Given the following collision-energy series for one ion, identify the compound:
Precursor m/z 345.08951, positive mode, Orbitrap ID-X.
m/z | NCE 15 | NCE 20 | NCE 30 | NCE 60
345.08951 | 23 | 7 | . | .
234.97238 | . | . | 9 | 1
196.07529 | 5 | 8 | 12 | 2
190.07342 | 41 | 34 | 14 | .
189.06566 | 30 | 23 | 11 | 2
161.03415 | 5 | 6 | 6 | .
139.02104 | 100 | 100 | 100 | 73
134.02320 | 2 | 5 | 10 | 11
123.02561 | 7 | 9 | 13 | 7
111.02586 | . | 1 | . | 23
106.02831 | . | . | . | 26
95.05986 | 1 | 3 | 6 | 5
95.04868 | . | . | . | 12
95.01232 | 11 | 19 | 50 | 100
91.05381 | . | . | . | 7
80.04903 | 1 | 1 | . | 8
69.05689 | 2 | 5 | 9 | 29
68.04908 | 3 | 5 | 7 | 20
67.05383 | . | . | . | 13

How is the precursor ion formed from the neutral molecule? [M+H]+. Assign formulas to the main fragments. 190.07342 C10H10N2O2+; 189.06566 C10H9N2O2+; 139.02104 C7H7OS+; 134.02320 C7H4NO2+; 111.02586 C6H7S+; 106.02831 C6H4NO+. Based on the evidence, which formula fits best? C17H16N2O4S. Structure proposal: Cc1ccc(S(=O)(=O)c2nc(-c3ccco3)oc2NC2CC2)cc1.
